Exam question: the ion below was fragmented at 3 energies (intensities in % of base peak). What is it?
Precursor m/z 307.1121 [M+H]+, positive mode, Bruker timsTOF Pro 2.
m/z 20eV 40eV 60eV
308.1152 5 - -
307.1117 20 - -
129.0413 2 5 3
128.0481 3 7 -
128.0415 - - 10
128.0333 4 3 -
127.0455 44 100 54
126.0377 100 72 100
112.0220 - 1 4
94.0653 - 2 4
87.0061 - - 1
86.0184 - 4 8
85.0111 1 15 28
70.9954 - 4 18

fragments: 127.0455 C6H9NS+, 126.0377 C6H8NS+
formula: C15H18N2O3S
smiles: c1(NC(=O)COC)ccc(OCc2sc(C)nc2C)cc1
name: N-{4-[(2,4-dimethyl-1,3-thiazol-5-yl)methoxy]phenyl}-2-methoxyacetamide
